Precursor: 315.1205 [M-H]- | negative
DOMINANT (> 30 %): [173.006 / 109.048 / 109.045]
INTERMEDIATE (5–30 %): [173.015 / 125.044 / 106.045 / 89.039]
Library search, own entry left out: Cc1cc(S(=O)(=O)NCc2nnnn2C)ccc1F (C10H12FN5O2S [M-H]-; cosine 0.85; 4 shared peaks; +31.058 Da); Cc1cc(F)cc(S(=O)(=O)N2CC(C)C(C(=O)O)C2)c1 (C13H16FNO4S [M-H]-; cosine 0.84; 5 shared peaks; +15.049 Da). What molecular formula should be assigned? C14H21FN2O3S. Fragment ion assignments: 109.045 C7H6F-; 89.039 C7H5-. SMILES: Cc1ccc(S(=O)(=O)NCC(C)N2CCOCC2)cc1F. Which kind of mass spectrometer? Bruker timsTOF Pro 2. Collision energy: 60 eV. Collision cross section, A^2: 175.8.
